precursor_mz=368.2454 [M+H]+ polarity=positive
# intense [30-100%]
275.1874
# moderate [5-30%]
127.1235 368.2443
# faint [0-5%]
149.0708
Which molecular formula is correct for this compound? C21H29N5O. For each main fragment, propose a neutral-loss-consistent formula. 275.1874 C15H23N4O+; 149.0708 C8H9N2O+; 127.1235 C7H15N2+. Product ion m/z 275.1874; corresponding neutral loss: C6H7N. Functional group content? amide; tertiary amine; pyridine; piperidine; pyrazole. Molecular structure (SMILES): C(Cc1ccncc1)N1CCC(N(C)C(=O)C2CC2c2cnn(C)c2)CC1. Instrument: Bruker timsTOF Pro 2. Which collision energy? 20 eV. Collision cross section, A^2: 194.7.
